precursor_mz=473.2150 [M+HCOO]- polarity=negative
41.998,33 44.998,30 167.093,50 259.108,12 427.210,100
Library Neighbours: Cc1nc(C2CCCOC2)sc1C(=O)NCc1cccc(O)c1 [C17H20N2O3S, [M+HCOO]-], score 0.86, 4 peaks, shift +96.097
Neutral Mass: 428.2172
Candidate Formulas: C18H32ClF3N4O2 (+0.5 ppm), C21H28N6O4 (-0.9 ppm), C14H30F6N6S (+2.6 ppm), C20H31F2N4O2P (+3.6 ppm); 60 CHNOPSFCl formulas within 5 ppm
Formula: C21H28N6O4
Fragments: 427.210 C21H27N6O4-, 259.108 C14H15N2O3-, 167.093 C7H11N4O-, 41.998 CNO-
Rdbe: 11
Groups: amide, urea, benzene ring, pyrazole
Smiles: CNC(=O)Cn1nc(NC(=O)NC(C)c2ccc(OCC(=O)NC3CC3)cc2)cc1C
Instrument: Orbitrap ID-X
Collision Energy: 15% (normalized)
